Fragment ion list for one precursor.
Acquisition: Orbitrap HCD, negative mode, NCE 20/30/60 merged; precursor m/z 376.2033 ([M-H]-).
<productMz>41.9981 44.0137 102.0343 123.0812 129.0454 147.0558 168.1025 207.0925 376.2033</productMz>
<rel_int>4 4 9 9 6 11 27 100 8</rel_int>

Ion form [M-H]-; neutral M computed as 376.2033 + 1.0073 = 377.2106.
Searched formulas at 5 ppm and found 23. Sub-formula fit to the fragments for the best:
C14H29FN7O2P +0.4 ppm, 97%
C23H27N3O2 +0.7 ppm, 100%
C13H25F2N9O2 +1.7 ppm, 97%
With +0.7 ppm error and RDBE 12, C23H27N3O2 fits the fragments better than the alternatives.
Annotated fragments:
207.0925 C14H11N2-, loss of C9H15NO2
168.1025 C9H14NO2-, loss of C14H12N2
129.0454 C8H5N2-, loss of C15H21NO2
123.0812 C8H11O-, loss of C15H15N3O
102.0343 C7H4N-, loss of C16H22N2O2
44.0137 CH2NO-, loss of C22H24N2O
41.9981 CNO-, loss of C22H26N2O; cyanate
Output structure O=C(NC1CCCCCC1CO)C(c1ccccc1)n1cnc2ccccc21, formula C23H27N3O2.
